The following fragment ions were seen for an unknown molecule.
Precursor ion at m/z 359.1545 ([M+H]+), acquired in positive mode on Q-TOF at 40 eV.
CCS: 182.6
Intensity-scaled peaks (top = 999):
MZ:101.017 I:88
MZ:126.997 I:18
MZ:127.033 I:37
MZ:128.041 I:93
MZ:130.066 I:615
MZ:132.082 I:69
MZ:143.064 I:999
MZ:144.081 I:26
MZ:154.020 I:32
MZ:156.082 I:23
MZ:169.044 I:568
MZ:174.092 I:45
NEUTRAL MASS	358.1463
PRECURSOR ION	C18H23N4O2S+
FRAGMENTS	169.044 C7H9N2OS+, 143.064 C6H11N2S+, 130.066 C9H8N+, 128.041 C5H8N2S+, 101.017 C3H5N2S+
DIAGNOSTIC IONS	130.066 = indolylmethyl (quinolinium)
FORMULA	C18H22N4O2S
RDBE	10
GROUPS	alcohol; urea; benzene ring; indole; thiazole
SMILES	CC(C)c1cnc(NC(=O)NC(CO)Cc2c[nH]c3ccccc23)s1
